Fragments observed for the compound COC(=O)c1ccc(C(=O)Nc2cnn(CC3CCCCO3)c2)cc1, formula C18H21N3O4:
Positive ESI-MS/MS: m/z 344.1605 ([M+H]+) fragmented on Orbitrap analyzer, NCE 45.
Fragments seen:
mz,intensity,formula
344.1598,13,C18H22N3O4+
258.0873,10,C13H12N3O3+
246.0874,40,C12H12N3O3+
214.0613,17,C11H8N3O2+
163.0388,60,C9H7O3+
99.0803,14,C6H11O+
81.0697,100,C6H9+
79.0540,27,C6H7+
57.0334,7,C3H5O+
55.0541,9,C4H7+
43.0178,56,C2H3O+
